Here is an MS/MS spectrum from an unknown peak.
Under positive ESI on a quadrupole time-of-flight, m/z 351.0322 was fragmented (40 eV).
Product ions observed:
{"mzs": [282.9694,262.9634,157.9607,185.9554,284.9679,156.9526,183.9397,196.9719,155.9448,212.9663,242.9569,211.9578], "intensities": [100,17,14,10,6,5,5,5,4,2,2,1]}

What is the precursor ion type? [M+H]+
Determine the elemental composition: C13H14BrF3N2O
Can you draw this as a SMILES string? CC(C1CC1)N(CC(F)(F)F)C(=O)c1cncc(Br)c1
